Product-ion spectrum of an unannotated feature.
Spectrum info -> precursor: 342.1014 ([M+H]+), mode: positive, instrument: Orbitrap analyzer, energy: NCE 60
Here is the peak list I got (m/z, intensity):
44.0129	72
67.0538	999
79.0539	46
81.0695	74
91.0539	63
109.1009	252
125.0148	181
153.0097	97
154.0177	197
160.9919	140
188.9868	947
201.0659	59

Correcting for [M+H]+, the parent compound comes out at 342.1014 - 1.0073 = 341.0941 Da.
Formula: C17H21Cl2NO2, -2.4 ppm, RDBE 7 (one of 39 candidates at 5 ppm).
Going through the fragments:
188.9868 C8H7Cl2O+, loss of C9H15NO
160.9919 C7H7Cl2+, loss of C10H15NO2
153.0097 C8H6ClO+, loss of C9H16ClNO
125.0148 C7H6Cl+, loss of C10H16ClNO2; chlorobenzyl
109.1009 C8H13+, loss of C9H9Cl2NO2
91.0539 C7H7+, loss of C10H15Cl2NO2
81.0695 C6H9+, loss of C11H13Cl2NO2
67.0538 C5H7+, loss of C12H15Cl2NO2
44.0129 CH2NO+, loss of C16H20Cl2O
Substructures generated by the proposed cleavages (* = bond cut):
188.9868 *C(C)Oc1ccc(Cl)cc1Cl
109.1009 *CCC1=CCCCC1
81.0695 *C1=CCCCC1
The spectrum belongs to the C17H21Cl2NO2 compound CC(Oc1ccc(Cl)cc1Cl)C(=O)NCCC1=CCCCC1.
